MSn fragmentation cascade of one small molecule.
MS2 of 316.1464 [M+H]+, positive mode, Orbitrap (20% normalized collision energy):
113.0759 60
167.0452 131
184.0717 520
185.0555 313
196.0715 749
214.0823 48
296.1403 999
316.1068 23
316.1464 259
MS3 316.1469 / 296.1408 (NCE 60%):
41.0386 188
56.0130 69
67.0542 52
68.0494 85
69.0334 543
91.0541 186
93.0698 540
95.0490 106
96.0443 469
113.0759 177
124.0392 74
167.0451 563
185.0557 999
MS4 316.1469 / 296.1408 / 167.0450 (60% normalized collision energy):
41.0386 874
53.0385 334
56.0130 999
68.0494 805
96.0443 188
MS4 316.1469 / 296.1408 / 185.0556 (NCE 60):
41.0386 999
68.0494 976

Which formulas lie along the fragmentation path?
C14H20F2N3O3+, minus FH gives C14H19FN3O3+, minus C7H12FN gives C7H7N2O3+
Assigned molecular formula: C14H19F2N3O3. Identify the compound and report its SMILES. C1CCCC(F)(F)C1CNC(=O)N1CC2C(=O)NC(=O)C2C1. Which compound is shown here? (3aR,6aS)-N-[(2,2-difluorocyclohexyl)methyl]-4,6-dioxo-octahydropyrrolo[3,4-c]pyrrole-2-carboxamide.
